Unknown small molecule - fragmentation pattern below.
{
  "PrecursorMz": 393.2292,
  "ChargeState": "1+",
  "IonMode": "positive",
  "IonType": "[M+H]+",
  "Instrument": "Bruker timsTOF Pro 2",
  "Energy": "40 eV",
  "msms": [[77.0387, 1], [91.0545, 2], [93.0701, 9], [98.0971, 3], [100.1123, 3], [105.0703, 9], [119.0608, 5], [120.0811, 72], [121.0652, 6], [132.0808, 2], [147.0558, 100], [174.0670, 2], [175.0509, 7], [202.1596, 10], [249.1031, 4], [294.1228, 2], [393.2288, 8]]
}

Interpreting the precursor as [M+H]+ gives M = 393.2292 - 1.0073, i.e. 392.2219 Da.
Entry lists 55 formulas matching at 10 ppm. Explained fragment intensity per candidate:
C20H29FN4O3 -1.1 ppm, 98%
C23H28N4O2 +1.8 ppm, 99%
C21H33N2O3P -2.4 ppm, 97%
C20H32N4O2S -6.8 ppm, 98%
Equal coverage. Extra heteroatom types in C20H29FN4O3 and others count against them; C23H28N4O2 stands (+1.8 ppm, RDBE 12).
Can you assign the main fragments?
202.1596 C14H20N+, loss of C9H9N3O2
175.0509 C9H7N2O2+, loss of C14H22N2
147.0558 C8H7N2O+, loss of C15H22N2O
120.0811 C8H10N+, loss of C15H19N3O2
119.0608 C7H7N2+, loss of C16H22N2O2
105.0703 C8H9+, loss of C15H20N4O2
100.1123 C6H14N+, loss of C17H15N3O2
93.0701 C7H9+, loss of C16H20N4O2
Hence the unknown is CC1CCCN(Cc2ccccc2CNC(=O)Cn2c(=O)[nH]c3ccccc32)C1, corresponding to C23H28N4O2.
Chiral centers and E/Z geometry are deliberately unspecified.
